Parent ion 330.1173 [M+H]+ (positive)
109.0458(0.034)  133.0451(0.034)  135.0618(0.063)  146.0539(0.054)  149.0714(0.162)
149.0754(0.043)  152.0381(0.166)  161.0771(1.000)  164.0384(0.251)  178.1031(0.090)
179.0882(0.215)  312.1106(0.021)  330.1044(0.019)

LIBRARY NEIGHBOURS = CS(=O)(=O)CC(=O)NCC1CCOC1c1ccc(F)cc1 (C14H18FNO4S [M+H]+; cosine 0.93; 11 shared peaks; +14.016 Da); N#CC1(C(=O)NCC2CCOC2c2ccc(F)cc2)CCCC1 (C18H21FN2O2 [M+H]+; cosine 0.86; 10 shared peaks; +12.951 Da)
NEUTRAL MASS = 329.1097
CANDIDATE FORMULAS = C13H14F3N5O2 (+0.2 ppm), C15H20FNO4S (+1.0 ppm), C13H26Cl2NO2P (+6.7 ppm), C12H20N5O2PS (+7.6 ppm); 52 CHNOPSFCl formulas within 10 ppm
FORMULA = C15H20FNO4S
SMILES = CCS(=O)(=O)CC(=O)NCC1CCOC1c1ccc(F)cc1
INSTRUMENT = Bruker timsTOF Pro 2
COLLISION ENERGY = 20 eV
CCS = 175.6
